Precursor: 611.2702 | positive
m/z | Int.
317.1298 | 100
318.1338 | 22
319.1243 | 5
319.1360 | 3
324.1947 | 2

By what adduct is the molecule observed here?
[2M+Na]+
Proposed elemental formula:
C15H22N2O2S
Instrument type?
Bruker timsTOF Pro 2
CE:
40 eV
CCS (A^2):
236.8
